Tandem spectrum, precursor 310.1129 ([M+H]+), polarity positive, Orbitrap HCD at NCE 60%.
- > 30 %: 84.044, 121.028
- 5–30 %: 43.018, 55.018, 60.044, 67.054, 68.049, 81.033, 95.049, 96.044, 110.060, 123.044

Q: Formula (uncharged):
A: C11H19NO9
Q: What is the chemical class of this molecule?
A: Organic oxygen compounds > Organooxygen compounds > Carbohydrates and carbohydrate conjugates
Q: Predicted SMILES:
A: CC(=O)NC1C(O)CC(O)(C(=O)O)OC1C(O)C(O)CO
Q: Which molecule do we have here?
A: N-acetylneuraminic acid
